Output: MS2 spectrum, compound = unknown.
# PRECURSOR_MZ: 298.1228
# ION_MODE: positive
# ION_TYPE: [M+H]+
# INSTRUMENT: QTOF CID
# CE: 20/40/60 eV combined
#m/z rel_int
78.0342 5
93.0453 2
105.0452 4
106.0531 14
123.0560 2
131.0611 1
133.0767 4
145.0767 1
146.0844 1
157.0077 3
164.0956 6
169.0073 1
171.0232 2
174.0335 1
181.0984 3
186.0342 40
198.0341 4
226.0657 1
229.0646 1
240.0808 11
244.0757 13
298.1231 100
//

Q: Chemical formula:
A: C13H19N3O3S
Q: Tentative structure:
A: O=S(=O)(NCC1CC1)c1ccc(N2CC(CO)C2)nc1
